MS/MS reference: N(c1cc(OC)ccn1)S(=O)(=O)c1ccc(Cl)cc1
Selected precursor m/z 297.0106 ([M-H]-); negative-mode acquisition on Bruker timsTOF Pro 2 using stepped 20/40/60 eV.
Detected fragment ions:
above 30% of base peak | 201.023,233.049,297.011 [C12H10ClN2O3S-]
5-30% | 107.026 [C5H3N2O-],108.033 [C5H4N2O-],123.056 [C6H7N2O-],217.018
below 5% | 66.000,106.018 [C5H2N2O-],121.040 [C6H5N2O-]
Ion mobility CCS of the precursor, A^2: 164.3
